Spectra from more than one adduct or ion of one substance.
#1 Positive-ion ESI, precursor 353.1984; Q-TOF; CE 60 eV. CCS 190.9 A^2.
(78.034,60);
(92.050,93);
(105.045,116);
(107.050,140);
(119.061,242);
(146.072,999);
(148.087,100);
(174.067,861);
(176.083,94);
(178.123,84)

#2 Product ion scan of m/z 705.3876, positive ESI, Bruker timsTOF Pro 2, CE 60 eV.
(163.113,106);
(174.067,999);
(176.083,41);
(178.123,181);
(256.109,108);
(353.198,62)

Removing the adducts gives 352.1911 from 353.1984 as [M+H]+; 352.1902 from 705.3876 as [2M+H]+.
{"formula": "C20H24N4O2", "fragments": "from the [2M+H]+ precursor, 353.198 C20H25N4O2+; 178.123 C11H16NO+; 176.083 C9H10N3O+; 174.067 C9H8N3O+; 163.113 C11H15O+", "name": "1-{1,3-dimethyl-1H-pyrazolo[3,4-b]pyridine-5-carbonyl}-4-methyl-2-(5-methylfuran-2-yl)piperidine", "smiles": "Cc1ccc(C2CC(C)CCN2C(=O)c2cnc3c(c2)c(C)nn3C)o1"}
